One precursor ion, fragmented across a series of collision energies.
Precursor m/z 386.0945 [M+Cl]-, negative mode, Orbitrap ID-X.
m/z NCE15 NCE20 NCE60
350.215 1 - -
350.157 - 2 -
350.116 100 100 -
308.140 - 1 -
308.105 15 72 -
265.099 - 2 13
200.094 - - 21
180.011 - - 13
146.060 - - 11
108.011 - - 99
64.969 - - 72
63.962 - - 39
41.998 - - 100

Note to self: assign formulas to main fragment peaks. 180.011 C8H6NO2S-; 108.011 C2H6NO2S-; 64.969 HO2S-; 63.962 O2S-; 41.998 CNO-. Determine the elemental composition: C16H21N3O4S. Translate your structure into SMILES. CCNS(=O)(=O)c1cc(-c2c(CC)noc2NC(C)=O)ccc1C. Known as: N-{3-ETHYL-4-[3-(ETHYLSULFAMOYL)-4-METHYLPHENYL]-1,2-OXAZOL-5-YL}ACETAMIDE.
